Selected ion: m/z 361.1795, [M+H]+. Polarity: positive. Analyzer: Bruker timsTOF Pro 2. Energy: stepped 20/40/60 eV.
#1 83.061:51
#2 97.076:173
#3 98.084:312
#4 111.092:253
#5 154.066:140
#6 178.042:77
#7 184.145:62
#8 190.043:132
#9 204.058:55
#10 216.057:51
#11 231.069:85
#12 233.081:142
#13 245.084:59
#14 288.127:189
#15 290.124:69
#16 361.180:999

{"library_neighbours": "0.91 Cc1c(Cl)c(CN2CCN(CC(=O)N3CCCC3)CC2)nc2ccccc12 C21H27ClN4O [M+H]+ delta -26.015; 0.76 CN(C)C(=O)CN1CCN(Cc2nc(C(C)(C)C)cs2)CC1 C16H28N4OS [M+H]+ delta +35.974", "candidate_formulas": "C19H25ClN4O (+1.5 ppm), C12H27F2N4O4P (-4.4 ppm), C17H29FN2OS2 (+4.7 ppm); 68 CHNOPSFCl formulas within 10 ppm", "formula": "C19H25ClN4O", "smiles": "Cc1c(Cl)c(CN2CCN(CC(=O)N(C)C)CC2)nc2ccccc12"}
